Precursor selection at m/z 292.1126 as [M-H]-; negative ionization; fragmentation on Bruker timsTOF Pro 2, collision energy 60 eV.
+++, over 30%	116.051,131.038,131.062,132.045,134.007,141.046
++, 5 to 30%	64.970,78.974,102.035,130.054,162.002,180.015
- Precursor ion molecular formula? C14H18N3O2S-
- what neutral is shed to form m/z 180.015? C6H12N2
- Elemental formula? C14H19N3O2S
- Groups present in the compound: secondary amine; nitrile; sulfonamide; benzene ring; piperidine
- Putative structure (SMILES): Cc1cc(C#N)ccc1S(=O)(=O)NCC1CCCNC1
- Name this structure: 4-cyano-2-methyl-N-[(piperidin-3-yl)methyl]benzene-1-sulfonamide
